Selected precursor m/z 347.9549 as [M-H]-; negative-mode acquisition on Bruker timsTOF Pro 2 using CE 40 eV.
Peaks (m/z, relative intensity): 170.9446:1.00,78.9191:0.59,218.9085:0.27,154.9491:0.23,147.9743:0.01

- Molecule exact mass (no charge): 348.9620
- Neutral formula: C11H12BrNO5S
- Write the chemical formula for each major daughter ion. 218.9085 C6H4BrO2S-, 154.9491 C6H4Br-, 78.9191 Br-
- Canonical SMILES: O=C(O)C1COCCN1S(=O)(=O)c1cccc(Br)c1
- Molecule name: 4-(3-bromobenzenesulfonyl)morpholine-3-carboxylic acid
